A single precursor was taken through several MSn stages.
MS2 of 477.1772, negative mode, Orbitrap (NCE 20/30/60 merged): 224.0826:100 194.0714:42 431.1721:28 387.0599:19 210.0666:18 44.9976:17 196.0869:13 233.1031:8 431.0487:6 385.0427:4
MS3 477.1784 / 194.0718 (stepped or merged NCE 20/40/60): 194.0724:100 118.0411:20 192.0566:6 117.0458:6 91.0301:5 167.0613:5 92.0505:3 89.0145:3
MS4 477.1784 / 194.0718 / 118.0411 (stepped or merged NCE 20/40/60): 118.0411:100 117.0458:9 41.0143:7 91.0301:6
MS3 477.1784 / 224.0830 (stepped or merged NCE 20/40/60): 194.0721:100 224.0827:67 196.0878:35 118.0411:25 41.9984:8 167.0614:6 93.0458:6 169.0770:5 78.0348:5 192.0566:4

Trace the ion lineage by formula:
C25H25N4O6-, minus C13H17NO6 gives C12H8N3-, minus C6H4 gives C6H4N3-
C25H25N4O6-, minus C12H15NO5 gives C13H10N3O-
- How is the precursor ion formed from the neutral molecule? [M+HCOO]-
- Give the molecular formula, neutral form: C24H24N4O4
- 2D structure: c1ccc2c(n1)n(-c1ccccc1)c(=O)n2CC(=O)NC(C)c1ccc(OC)c(OC)c1
- Any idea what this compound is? N-[1-(3,4-DIMETHOXYPHENYL)ETHYL]-2-{2-OXO-3-PHENYL-1H,2H,3H-IMIDAZO[4,5-B]PYRIDIN-1-YL}ACETAMIDE
